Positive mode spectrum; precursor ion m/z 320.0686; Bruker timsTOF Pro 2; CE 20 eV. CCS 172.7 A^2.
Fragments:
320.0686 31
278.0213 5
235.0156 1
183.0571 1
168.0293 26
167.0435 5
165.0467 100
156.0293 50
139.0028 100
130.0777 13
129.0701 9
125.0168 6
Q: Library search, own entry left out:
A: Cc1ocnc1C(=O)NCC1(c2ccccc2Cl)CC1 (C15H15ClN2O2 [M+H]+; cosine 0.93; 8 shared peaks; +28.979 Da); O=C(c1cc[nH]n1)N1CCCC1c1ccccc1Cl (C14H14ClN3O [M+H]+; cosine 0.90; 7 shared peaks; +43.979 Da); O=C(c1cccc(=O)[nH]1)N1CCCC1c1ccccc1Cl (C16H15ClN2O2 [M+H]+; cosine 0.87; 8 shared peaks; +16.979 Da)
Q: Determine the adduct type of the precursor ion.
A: [M+H]+
Q: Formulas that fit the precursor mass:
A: C16H14ClNO4 (+0.6 ppm), C15H11F2N3OS (+7.0 ppm), C13H13F3NO3P (+8.8 ppm); 75 CHNOPSFCl formulas within 10 ppm
Q: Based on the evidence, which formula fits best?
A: C16H14ClNO4
Q: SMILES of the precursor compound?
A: O=C(O)c1coc(C(=O)NCC2(c3ccccc3Cl)CC2)c1
Q: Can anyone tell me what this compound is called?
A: 5-({[1-(2-chlorophenyl)cyclopropyl]methyl}carbamoyl)furan-3-carboxylic acid
